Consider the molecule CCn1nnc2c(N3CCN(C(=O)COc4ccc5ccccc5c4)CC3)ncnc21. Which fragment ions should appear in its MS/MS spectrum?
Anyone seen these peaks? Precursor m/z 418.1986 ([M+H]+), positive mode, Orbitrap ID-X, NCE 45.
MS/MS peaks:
{129.070, 39%}
{149.082, 37%}
{157.064, 100%}
{163.098, 25%}
{189.088, 29%}
{190.096, 27%}
{191.104, 63%}
{217.119, 27%}
